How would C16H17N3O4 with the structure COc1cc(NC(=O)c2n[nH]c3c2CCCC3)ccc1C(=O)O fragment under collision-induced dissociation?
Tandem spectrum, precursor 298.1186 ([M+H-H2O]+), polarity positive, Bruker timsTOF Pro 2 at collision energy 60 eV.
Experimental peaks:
MZ=149.0717|INT=100 C8H9N2O+;
MZ=77.0385|INT=21 C6H5+;
MZ=79.0418|INT=19 C5H5N+;
MZ=107.0368|INT=14 C6H5NO+;
MZ=94.0667|INT=11 C6H8N+;
MZ=80.0494|INT=9;
MZ=92.0484|INT=8 C6H6N+;
MZ=108.0193|INT=7 C4H2N3O+;
MZ=120.0448|INT=7 C7H6NO+;
MZ=121.0402|INT=7 C6H5N2O+;
MZ=93.0576|INT=6 C6H7N+;
MZ=81.0570|INT=5;
MZ=78.0480|INT=4 C6H6+;
MZ=67.0539|INT=4;
MZ=150.0532|INT=4;
MZ=91.0535|INT=4 C7H7+;
MZ=119.0601|INT=3 C7H7N2+;
MZ=121.0762|INT=3 C7H9N2+;
MZ=65.0386|INT=3;
MZ=67.0418|INT=3
CCS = 170.6
